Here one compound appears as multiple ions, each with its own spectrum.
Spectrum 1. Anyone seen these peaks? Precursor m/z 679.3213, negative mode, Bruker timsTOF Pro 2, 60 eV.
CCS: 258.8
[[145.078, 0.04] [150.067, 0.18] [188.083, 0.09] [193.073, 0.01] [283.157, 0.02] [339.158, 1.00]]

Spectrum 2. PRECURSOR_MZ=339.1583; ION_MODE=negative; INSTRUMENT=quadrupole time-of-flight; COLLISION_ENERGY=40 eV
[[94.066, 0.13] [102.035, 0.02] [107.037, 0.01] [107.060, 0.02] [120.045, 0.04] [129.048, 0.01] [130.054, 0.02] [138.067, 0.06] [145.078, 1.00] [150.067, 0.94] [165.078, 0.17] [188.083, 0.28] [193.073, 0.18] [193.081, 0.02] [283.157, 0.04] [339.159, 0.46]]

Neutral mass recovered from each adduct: 340.1643 from 679.3213 as [2M-H]-; 340.1656 from 339.1583 as [M-H]-.
formula: C17H20N6O2
fragments: from the [M-H]- precursor, 193.073 C8H9N4O2-, 188.083 C10H10N3O-, 165.078 C7H9N4O-, 150.067 C7H8N3O-, 145.078 C9H9N2-
smiles: CN(C)c1cc(C#N)cc(C(=O)N2CCCCC2c2nc(=O)[nH][nH]2)c1
